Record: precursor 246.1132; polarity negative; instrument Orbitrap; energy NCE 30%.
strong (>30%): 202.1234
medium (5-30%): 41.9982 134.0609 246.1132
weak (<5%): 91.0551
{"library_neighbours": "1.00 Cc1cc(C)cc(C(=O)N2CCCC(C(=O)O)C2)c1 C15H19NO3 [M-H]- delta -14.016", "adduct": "[M-H]-", "candidate_formulas": "C12H19F2NS (-0.6 ppm), C14H17NO3 (-1.5 ppm), C9H18ClN5O (+2.0 ppm), C9H17F4NO2 (+3.8 ppm), C7H14FN7O2 (+4.8 ppm); 7 CHNOPSFCl formulas within 5 ppm", "formula": "C14H17NO3", "precursor_ion": "C14H16NO3-", "smiles": "Cc1ccc(C(=O)N2CCCC(C(=O)O)C2)cc1"}
